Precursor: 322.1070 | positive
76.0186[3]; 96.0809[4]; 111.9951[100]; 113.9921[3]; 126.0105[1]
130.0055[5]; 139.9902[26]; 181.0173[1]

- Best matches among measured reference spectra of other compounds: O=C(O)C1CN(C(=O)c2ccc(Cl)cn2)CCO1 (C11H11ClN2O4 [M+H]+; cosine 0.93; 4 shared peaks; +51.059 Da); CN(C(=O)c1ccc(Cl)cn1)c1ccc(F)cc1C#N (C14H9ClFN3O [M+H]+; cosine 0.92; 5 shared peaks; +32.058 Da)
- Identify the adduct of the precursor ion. [M+H]+
- Possible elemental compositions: C14H16ClN5O2 (+1.5 ppm), C10H21ClFNO7 (+2.1 ppm), C20H13F2NO (+10.0 ppm); 63 CHNOPSFCl formulas within 10 ppm
- Chemical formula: C14H16ClN5O2
- Connectivity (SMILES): Clc1ccc(C(=O)N2CCCC(O)(Cn3ccnn3)C2)nc1
- MS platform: Bruker timsTOF Pro 2
- Collision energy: 40 eV
- CCS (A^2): 166.9
